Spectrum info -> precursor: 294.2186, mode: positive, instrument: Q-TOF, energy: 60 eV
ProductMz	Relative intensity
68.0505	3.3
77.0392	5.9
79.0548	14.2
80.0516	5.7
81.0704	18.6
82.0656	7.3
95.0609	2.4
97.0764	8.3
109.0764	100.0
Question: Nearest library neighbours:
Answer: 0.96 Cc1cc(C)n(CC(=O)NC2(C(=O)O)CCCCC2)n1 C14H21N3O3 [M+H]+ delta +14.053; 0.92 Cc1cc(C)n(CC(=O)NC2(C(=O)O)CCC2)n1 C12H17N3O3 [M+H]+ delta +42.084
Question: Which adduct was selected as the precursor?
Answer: [M+H]+
Question: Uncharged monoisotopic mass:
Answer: 293.2103
Question: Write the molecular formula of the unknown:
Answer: C16H27N3O2
Question: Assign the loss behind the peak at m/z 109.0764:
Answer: C10H19NO2
Question: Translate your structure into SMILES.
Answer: Cc1cc(C)n(CC(=O)NC(C)(CO)C2CCCCC2)n1
